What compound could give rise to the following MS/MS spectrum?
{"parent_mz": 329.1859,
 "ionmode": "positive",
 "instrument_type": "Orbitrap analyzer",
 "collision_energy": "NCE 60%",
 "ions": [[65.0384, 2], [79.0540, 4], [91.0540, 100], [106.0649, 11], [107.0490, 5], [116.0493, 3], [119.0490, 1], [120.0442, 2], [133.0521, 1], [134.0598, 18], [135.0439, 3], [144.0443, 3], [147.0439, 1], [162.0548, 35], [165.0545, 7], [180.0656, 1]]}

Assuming [M+H]+, what neutral mass results? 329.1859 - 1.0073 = 328.1786 Da.
5 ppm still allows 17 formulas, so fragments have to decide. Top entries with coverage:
C19H24N2O3 -0.2 ppm, 100%
C12H24N8OS -2.3 ppm, 75%
C13H25N6O2P +2.9 ppm, 94%
C16H25FN2O4 -3.7 ppm, 78%
C12H21FN8O2 +4.5 ppm, 94%
Flag: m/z 180.0656 has no C13H25N6O2P-derived formula; C19H24N2O3 gives C9H10NO3+.
C19H24N2O3 accounts for the largest share of fragment intensity and is selected (-0.2 ppm, RDBE 9).
Annotated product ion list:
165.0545 C9H9O3+, loss of C10H16N2
162.0548 C9H8NO2+, loss of C10H17NO
144.0443 C9H6NO+, loss of C10H19NO2
134.0598 C8H8NO+, loss of C11H17NO2
116.0493 C8H6N+, loss of C11H19NO3
107.0490 C7H7O+, loss of C12H18N2O2
106.0649 C7H8N+, loss of C12H17NO3
91.0540 C7H7+, loss of C12H18N2O3; benzyl/tropylium
79.0540 C6H7+, loss of C13H18N2O3
Fragment-to-structure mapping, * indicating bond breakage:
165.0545 *CC(O)c1ccc(O)c(C(*)=O)c1
91.0540 *Cc1ccccc1
79.0540 *c1ccccc1
Pretty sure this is labetalol, C19H24N2O3, SMILES CC(CCc1ccccc1)NCC(O)c1ccc(O)c(C(N)=O)c1.
Chemical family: Benzenoids > Benzene and substituted derivatives > Benzoic acids and derivatives
